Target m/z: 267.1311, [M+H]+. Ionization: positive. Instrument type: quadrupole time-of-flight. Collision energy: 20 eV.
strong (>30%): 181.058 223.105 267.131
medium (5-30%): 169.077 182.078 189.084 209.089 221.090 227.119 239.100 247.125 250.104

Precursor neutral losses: FH (hydrogen fluoride) to 247.125
So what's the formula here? C14H16F2N2O
SMILES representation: CC1CN(c2cccc(C(F)F)c2C#N)CCCO1
